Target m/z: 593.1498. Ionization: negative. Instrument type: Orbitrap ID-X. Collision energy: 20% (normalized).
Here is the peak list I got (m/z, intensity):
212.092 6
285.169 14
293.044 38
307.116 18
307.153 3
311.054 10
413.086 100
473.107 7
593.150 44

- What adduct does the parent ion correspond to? [M-H]-
- In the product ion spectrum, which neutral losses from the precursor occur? C6H12O6 (a hexose) to 413.086
- Formula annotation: C27H30O15
- Structural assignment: C1(O)C(OC2C(c3c(O)cc(O)c4c(=O)cc(-c5ccc(O)cc5)oc34)OC(CO)C(O)C2O)OC(CO)C(O)C1O
- Reported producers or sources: Cannabis sativa, Trollius ledebouri, Adonis aleppica
